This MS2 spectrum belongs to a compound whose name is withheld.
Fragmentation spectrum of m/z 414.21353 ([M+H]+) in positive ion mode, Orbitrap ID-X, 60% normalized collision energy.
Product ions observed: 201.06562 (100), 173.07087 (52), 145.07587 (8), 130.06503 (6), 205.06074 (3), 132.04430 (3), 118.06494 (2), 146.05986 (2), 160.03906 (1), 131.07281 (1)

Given [M+H]+, one obtains M = 414.21353 - 1.0073 = 413.2063 Da.
Q: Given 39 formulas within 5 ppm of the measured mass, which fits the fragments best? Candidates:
C21H27N5O4 -0.1 ppm, 100%
C15H28N9O3P +2.4 ppm, 100%
C21H30ClF2N3O +4.1 ppm, 98%
C20H30F2N3O2P +4.6 ppm, 98%
Coverage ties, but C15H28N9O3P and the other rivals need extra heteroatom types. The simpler C21H27N5O4 is right (-0.1 ppm; RDBE 11).
Given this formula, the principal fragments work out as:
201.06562 C11H9N2O2+, loss of C10H19N3O2
173.07087 C10H9N2O+, loss of C11H19N3O3
145.07587 C9H9N2+, loss of C12H19N3O4
130.06503 C9H8N+, loss of C12H20N4O4
Cleaved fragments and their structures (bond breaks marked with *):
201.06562 *C(=O)c1ccc(-n2c(C)c[nH]c2=O)cc1
173.07087 *c1ccc(-n2c(C)c[nH]c2=O)cc1
What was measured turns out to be C(=O)(c1ccc(-n2c(C)c[nH]c2=O)cc1)N1CCN(CC(=O)N2CCOCC2)CC1, i.e. C21H27N5O4.
